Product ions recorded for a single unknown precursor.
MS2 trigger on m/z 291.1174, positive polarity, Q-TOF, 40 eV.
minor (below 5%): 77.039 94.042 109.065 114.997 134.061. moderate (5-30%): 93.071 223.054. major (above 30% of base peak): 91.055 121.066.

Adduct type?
[M+H]+
Deduce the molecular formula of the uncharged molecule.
C15H18N2O2S
Structure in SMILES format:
COc1ccccc1Cc1nnc(SC2CCCC2)o1
